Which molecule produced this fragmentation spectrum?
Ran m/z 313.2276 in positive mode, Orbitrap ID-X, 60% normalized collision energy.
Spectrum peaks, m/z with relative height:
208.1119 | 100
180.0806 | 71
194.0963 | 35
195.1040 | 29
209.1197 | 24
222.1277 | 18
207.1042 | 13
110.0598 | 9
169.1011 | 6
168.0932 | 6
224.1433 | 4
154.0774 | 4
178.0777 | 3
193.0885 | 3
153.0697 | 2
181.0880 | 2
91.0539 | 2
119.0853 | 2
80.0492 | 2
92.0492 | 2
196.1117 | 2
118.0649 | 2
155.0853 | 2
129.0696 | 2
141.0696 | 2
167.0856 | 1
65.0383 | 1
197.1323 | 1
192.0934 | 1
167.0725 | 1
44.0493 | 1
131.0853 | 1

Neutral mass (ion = [M+H]+): 313.2276 - 1.0073 = 312.2203 Da.
Note: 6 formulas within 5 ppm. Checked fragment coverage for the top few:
C20H28N2O +0.5 ppm, 31%
C10H26F2N8O +1.8 ppm, 4%
C17H29FN2O2 -3.1 ppm, 6%
C18H33O2P -4.8 ppm, 2%
Best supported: C20H28N2O, mass error +0.5 ppm, RDBE 8.
So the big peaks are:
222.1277 C16H16N+, loss of C4H13NO
209.1197 C15H15N+, loss of C5H14NO
208.1119 C15H14N+, loss of C5H15NO
207.1042 C15H13N+, loss of C5H16NO
195.1040 C14H13N+, loss of C6H16NO
194.0963 C14H12N+, loss of C6H17NO
180.0806 C13H10N+, loss of C7H19NO
169.1011 C13H13+, loss of C7H16N2O
110.0598 C6H8NO+, loss of C14H21N
Give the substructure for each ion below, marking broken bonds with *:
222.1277 *C(c1ccncc1)c1c(CC)cccc1CC
110.0598 *OC(*)c1ccncc1
Assigned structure CCc1cccc(CC)c1C(OCCN(C)C)c1ccncc1; molecular formula C20H28N2O.
